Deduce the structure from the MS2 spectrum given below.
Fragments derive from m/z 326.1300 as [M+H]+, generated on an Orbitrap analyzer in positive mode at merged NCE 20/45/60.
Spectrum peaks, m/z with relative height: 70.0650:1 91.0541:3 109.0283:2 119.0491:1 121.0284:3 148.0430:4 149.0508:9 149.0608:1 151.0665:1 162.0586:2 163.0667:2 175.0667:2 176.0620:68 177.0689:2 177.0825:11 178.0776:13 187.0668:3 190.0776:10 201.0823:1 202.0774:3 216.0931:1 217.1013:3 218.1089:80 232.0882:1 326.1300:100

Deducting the [M+H]+ adduct from the precursor gives 326.1300 - 1.0073 = 325.1227 Da.
The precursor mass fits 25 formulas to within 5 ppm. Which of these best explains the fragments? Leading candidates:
C18H16FN3O2 +0.2 ppm, 99%
C8H14F3N9O2 +1.4 ppm, 96%
C13H17ClFN7 +2.8 ppm, 96%
C15H17F2N3O3 -3.3 ppm, 99%
C11H13F2N9O +5.0 ppm, 97%
No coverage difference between C18H16FN3O2 and C15H17F2N3O3 was observed; formula = C18H16FN3O2 (+0.2 ppm, RDBE 12).
Fragments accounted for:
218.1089 C12H13FN3+, loss of C6H4O2
190.0776 C10H9FN3+, loss of C8H8O2
178.0776 C9H9FN3+, loss of C9H8O2
176.0620 C9H7FN3+, loss of C9H10O2
149.0508 C8H6FN2+, loss of C10H11NO2
Bond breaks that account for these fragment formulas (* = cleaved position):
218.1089 *CC(*)CN(C)c1ncnc2ccc(F)cc12
190.0776 *CN(C)c1ncnc2ccc(F)cc12
178.0776 *N(C)c1ncnc2ccc(F)cc12
176.0620 *N(C)c1ncnc2ccc(F)cc12
Taken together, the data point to CN(CC1COc2ccccc2O1)c1ncnc2ccc(F)cc12 (C18H16FN3O2).
